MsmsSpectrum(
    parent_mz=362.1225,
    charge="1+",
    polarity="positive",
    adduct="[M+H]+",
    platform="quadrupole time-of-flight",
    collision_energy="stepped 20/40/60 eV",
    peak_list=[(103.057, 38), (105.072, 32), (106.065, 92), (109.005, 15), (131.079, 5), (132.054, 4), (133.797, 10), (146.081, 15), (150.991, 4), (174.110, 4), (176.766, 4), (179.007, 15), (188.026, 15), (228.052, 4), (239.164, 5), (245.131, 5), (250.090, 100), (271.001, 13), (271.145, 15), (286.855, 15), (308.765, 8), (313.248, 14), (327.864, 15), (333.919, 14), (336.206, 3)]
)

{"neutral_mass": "361.1148", "precursor_ion": "C19H21FNO3S+", "fragments": "250.090 C13H16NO2S+", "formula": "C19H20FNO3S", "groups": "amide; sulfone; benzene ring; aryl fluoride", "smiles": "Cc1ccc(CN(C(=O)c2ccccc2F)C2CCS(=O)(=O)C2)cc1", "name": "N-(1,1-dioxo-1lambda6-thiolan-3-yl)-2-fluoro-N-[(4-methylphenyl)methyl]benzamide"}
